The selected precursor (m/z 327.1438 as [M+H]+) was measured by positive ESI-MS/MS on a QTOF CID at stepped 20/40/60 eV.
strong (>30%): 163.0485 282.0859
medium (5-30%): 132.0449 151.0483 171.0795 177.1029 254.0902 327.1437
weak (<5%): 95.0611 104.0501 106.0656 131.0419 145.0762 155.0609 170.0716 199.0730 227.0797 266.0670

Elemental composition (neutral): C15H17F3N4O
Putative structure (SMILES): CN(C)C(=O)c1cccc(NCc2nccn2CC(F)(F)F)c1
